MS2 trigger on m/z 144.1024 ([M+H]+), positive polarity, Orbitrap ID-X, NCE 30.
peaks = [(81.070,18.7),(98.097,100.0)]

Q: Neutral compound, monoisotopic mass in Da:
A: 143.0946
Q: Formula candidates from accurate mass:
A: C7H13NO2 (+3.5 ppm)
Q: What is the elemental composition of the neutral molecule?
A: C7H13NO2
Q: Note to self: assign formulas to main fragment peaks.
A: 98.097 C6H12N+; 81.070 C6H9+
Q: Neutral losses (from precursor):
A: CH2O2 (formic acid (or H2O + CO)) to 98.097
Q: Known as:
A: 1-Aminocyclohexanecarboxylic acid
Q: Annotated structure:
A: NC1(C(=O)O)CCCCC1
